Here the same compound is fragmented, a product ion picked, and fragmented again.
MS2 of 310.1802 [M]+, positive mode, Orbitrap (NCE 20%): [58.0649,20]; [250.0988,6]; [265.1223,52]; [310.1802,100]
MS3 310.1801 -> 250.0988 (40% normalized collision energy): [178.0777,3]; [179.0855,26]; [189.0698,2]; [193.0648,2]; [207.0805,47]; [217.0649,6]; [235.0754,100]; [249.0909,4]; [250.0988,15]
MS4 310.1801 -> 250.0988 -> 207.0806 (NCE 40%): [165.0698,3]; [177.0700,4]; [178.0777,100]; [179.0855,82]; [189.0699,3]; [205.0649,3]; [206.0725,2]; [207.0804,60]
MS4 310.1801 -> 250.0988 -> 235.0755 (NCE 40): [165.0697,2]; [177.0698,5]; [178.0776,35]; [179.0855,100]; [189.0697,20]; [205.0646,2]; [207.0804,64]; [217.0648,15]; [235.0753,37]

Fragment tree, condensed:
C20H24NO2+ -(C3H10N)-> C17H14O2+ -(C2H3O)-> C15H11O+
C20H24NO2+ -(C3H10N)-> C17H14O2+ -(CH3)-> C16H11O2+
Chemical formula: C20H24NO2+. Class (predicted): Aporphines. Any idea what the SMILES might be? COc1cc2c3c(c1OC)-c1ccccc1CC3[N+](C)(C)CC2. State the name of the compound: N-Methylnuciferine.
